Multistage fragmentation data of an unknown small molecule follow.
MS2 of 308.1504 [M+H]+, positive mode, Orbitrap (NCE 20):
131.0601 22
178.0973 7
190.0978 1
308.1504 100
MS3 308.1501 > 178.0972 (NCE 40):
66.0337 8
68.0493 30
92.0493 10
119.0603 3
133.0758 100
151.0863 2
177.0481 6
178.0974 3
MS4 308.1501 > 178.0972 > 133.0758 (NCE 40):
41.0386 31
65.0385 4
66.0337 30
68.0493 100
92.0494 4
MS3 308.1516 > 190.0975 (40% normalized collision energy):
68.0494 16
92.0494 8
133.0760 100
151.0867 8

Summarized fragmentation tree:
C17H18N5O+ -(C8H6N2)-> C9H12N3O+ -(CH3NO)-> C8H9N2+
C17H18N5O+ -(C7H6N2)-> C10H12N3O+
{"formula": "C17H17N5O", "smiles": "Cc1cc(C(=O)NCc2nc3ccccc3[nH]2)nc(C2CC2)n1"}
